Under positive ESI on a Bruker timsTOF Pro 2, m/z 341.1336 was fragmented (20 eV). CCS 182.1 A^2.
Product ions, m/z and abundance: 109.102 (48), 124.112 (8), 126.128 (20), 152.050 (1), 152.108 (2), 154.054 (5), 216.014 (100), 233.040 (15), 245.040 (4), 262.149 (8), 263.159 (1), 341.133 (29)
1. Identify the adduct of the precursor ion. [M+H-CH3OH]+
2. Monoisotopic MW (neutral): 372.1519
3. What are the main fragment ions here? 216.014 C8H7FNO3S+; 126.128 C8H16N+; 109.102 C8H13+
4. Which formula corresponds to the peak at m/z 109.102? C8H13+
5. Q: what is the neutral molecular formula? C17H25FN2O4S
6. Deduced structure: COC1(CNC(=O)c2cc(F)ccc2NS(C)(=O)=O)CCC(C)CC1
